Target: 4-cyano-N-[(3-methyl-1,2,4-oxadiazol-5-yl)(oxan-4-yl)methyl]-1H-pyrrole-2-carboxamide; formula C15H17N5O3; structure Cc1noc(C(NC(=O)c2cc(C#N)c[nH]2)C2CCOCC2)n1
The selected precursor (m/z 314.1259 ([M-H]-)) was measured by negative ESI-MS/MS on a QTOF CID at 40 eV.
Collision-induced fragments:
Big peaks, > 30 % at m/z 91.031 [C5H3N2-] 200.083 [C11H10N3O-].
Mid-size peaks, 5–30 % at m/z 90.023 [C5H2N2-] 116.026 [C6H2N3-] 134.036 [C6H4N3O-] 225.078 [C12H9N4O-] 226.063 [C12H8N3O2-] 230.094 [C12H12N3O2-].
Small peaks, ≤ 5 % at m/z 110.060 [C6H8NO-] 118.017 145.028 182.073 [C11H8N3-].
Collision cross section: 182.1
